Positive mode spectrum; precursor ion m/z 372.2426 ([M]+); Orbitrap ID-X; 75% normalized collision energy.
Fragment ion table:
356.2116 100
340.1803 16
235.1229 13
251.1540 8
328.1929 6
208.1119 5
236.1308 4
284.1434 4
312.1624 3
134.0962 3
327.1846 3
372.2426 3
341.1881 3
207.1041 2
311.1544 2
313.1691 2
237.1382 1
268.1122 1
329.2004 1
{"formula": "C25H30N3+", "groups": "aniline nitrogen, benzene ring", "name": "Gentian violet cation", "smiles": "CN(C)c1ccc(C(=C2C=CC(=[N+](C)C)C=C2)c2ccc(N(C)C)cc2)cc1"}
